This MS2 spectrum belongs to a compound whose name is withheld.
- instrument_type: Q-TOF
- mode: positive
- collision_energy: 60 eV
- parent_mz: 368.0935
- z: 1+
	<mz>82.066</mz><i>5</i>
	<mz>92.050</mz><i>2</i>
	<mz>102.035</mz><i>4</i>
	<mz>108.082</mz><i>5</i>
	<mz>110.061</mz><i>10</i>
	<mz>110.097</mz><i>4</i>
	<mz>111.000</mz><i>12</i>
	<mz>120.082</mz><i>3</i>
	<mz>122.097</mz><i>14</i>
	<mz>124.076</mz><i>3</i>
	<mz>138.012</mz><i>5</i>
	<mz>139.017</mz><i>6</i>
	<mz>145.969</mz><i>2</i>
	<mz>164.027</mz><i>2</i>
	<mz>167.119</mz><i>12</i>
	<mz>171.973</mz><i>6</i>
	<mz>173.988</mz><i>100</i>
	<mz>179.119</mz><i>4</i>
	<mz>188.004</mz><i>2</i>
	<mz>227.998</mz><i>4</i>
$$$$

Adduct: [M+H]+
Fragments: 173.988 C7H6Cl2N+, 167.119 C9H15N2O+, 122.097 C8H12N+, 111.000 C6H4Cl+, 110.061 C6H8NO+
Formula: C17H19Cl2N3O2
Rdbe: 9
Groups: lactam; tertiary amine; benzene ring; pyrrolidine; aryl chloride
Smiles: O=C1CC2(CCN(C3CCN(c4ccc(Cl)cc4Cl)C3=O)C2)CN1
